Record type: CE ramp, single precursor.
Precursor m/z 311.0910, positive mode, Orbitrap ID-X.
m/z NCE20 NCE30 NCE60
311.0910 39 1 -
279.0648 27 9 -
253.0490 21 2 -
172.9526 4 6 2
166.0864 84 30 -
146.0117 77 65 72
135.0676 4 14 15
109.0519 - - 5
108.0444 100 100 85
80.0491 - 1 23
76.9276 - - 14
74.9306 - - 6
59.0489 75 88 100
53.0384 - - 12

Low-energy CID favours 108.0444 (C6H6NO+), whereas high-energy CID favours 59.0489 (C3H7O+).
1. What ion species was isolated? [M+H]+
2. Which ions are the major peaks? 279.0648 C12H12ClN4O2+; 253.0490 C10H10ClN4O2+; 166.0864 C9H12NO2+; 146.0117 C4H5ClN3O+; 108.0444 C6H6NO+; 80.0491 C5H6N+; 59.0489 C3H7O+
3. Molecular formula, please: C13H15ClN4O3
4. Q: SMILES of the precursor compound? COCCOc1ccc(CNc2cn[nH]c(=O)c2Cl)cn1
